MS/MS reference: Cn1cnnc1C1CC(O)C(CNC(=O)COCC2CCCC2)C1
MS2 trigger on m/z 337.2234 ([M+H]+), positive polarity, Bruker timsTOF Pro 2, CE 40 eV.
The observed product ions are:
[319.213 = 4; 237.135 = 28; 191.130 = 6; 189.114 = 16; 179.130 = 37; 162.103 = 100; 150.103 = 4; 147.079 = 5]
